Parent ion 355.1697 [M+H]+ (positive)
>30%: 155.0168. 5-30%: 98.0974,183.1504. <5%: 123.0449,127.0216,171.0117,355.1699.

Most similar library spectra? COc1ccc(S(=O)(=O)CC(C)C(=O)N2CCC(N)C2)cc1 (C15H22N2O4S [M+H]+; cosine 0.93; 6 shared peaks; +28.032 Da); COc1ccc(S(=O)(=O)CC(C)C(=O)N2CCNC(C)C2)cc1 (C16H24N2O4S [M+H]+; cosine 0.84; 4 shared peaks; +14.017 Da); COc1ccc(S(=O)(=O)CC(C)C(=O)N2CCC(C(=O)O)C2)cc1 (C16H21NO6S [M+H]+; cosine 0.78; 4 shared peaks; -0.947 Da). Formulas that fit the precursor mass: C17H23F5O2 (+1.7 ppm), C17H26N2O4S (+3.1 ppm), C19H27ClO4 (+7.4 ppm), C10H23FN8O3S (+7.4 ppm), C15H25F3N2O2S (+10.0 ppm); 61 CHNOPSFCl formulas within 10 ppm. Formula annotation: C17H26N2O4S. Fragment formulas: 183.1504 C10H19N2O+; 155.0168 C7H7O2S+; 98.0974 C6H12N+. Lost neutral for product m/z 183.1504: C7H8O3S. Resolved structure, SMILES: C1(CCNC(=O)C(C)CS(=O)(=O)c2ccc(OC)cc2)CCNC1. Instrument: Bruker timsTOF Pro 2. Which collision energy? 40 eV. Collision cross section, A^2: 183.7.
